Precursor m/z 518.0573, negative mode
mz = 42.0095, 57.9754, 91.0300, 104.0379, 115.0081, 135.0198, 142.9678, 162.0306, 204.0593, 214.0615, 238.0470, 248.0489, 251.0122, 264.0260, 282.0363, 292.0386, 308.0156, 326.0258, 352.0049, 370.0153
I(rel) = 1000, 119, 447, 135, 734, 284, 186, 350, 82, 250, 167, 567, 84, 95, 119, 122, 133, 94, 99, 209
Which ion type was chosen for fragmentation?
[M-H]-
Determine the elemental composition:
C16H21N7O7S3
Fragment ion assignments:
135.0198 C6H3N2O2-; 115.0081 C2H3N4S-; 57.9754 CNS-
What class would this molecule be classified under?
Organoheterocyclic compounds > Lactams > Beta lactams
What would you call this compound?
Cefminox
Structure, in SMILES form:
COC1(NC(=O)CSCC(N)C(=O)O)C(=O)N2C(C(=O)O)=C(CSc3nnnn3C)CSC21
MS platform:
Orbitrap ID-X, MSn scans merged into one pseudo-MS2
Collision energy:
stepped or merged NCE 15/20/40/60
